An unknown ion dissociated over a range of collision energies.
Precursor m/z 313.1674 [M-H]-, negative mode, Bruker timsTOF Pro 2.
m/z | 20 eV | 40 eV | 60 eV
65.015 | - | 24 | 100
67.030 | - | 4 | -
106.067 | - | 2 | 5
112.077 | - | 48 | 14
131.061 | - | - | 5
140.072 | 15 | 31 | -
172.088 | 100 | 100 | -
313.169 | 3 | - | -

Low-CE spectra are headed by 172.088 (C10H10N3-); high-CE spectra are headed by 65.015 (C3HN2-).
Fragments	172.088 C10H10N3-; 140.072 C7H10NO2-; 112.077 C6H10NO-; 65.015 C3HN2-
Formula	C17H22N4O2
Smiles	CCCNC(=O)CCC(=O)Nc1ccnn1-c1ccccc1C
Name	N'-[1-(2-methylphenyl)-1H-pyrazol-5-yl]-N-propylbutanediamide
